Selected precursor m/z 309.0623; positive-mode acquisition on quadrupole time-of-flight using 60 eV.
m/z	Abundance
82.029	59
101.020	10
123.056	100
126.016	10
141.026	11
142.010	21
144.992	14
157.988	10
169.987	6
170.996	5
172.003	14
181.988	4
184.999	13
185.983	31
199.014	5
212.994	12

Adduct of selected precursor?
[M+H]+
Formula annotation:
C13H10F2N4OS
Deduced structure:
Cc1c(C(=O)Nc2nc3cc(F)c(F)cc3s2)cnn1C
